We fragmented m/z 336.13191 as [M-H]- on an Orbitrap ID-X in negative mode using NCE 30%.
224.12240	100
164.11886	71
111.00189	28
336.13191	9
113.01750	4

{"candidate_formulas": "C15H23N5S2 (-0.9 ppm), C14H19N5O5 (+1.7 ppm), C12H21F2N5O2S (+2.3 ppm), C10H23F3N3O4P (+4.0 ppm); 24 CHNOPSFCl formulas within 5 ppm", "formula": "C15H23N5S2", "groups": "tertiary amine, thioether, imidazole", "smiles": "Cc1cn2nc(NCC3(N4CCSCC4)CCCC3)sc2n1"}
